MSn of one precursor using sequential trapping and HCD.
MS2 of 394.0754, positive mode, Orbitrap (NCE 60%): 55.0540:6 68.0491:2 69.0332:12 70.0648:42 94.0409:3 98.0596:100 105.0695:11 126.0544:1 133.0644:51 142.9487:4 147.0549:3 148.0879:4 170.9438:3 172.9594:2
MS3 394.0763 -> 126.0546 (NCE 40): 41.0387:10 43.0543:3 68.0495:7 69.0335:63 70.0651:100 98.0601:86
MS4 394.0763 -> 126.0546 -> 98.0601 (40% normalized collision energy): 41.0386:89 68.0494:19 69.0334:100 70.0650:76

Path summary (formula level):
C17H21BrN3O3+ -(C11H13BrN2O)-> C6H8NO2+ -(CO)-> C5H8NO+
Which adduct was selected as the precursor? [M+H]+
Neutral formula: C17H20BrN3O3
Can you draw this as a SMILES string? CC(C)C(Oc1ccc(Br)cc1)c1noc(CN2CCCC2=O)n1
